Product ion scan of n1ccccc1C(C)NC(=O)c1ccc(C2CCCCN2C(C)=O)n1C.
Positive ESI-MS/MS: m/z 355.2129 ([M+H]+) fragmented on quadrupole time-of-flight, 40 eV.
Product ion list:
{"mz": [70.0651, 84.0807, 106.0654, 108.0448, 126.0919, 149.0712, 150.0550, 233.1288],
 "ab": [3, 100, 12, 29, 16, 6, 3, 38],
 "annotation": ["C4H8N+", "C5H10N+", "C7H8N+", "C6H6NO+", "C7H12NO+", "C8H9N2O+", "", "C13H17N2O2+"]}
CCS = 192.6
